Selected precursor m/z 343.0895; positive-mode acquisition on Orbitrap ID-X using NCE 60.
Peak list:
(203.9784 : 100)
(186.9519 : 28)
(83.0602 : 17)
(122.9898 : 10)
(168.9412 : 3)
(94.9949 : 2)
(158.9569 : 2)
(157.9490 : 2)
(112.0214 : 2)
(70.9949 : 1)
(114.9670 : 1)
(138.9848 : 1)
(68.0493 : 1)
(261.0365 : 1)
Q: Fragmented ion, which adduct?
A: [M+H]+
Q: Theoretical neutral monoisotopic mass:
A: 342.0820
Q: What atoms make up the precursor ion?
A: C13H19N4O3S2+
Q: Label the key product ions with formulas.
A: 203.9784 C6H6NO3S2+, 186.9519 C6H3O3S2+, 83.0602 C4H7N2+
Q: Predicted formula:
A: C13H18N4O3S2
Q: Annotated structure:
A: Cc1cc(S(N)(=O)=O)sc1C(=O)NCCCn1ccnc1C
